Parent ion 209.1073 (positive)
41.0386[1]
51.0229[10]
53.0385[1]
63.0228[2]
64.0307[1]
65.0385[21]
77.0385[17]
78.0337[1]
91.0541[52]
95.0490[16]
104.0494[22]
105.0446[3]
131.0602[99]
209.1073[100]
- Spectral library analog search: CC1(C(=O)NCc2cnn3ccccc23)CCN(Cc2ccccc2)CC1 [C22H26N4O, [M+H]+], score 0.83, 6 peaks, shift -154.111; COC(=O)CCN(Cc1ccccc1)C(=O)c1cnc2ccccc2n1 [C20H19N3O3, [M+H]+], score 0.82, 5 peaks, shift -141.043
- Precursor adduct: [M+H]+
- Formulas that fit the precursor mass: C14H12N2 (-0.1 ppm), C6H16N4O2S (+3.0 ppm)
- Give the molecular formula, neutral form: C14H12N2
- formula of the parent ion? C14H13N2+
- Major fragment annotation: 131.0602 C8H7N2+, 91.0541 C7H7+, 77.0385 C6H5+
- Diagnostic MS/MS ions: 91.0541 = benzyl/tropylium; 77.0385 = phenyl
- Which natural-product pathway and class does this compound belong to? Alkaloids > Anthranilic acid alkaloids
- In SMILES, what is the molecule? c1ccc(Cc2nc3ccccc3[nH]2)cc1
- Best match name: Bendazol
- Known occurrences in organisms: Illicium verum
- Instrument: Orbitrap ID-X, MSn scans merged into one pseudo-MS2
- Collision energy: stepped or merged NCE 20/40/45/60
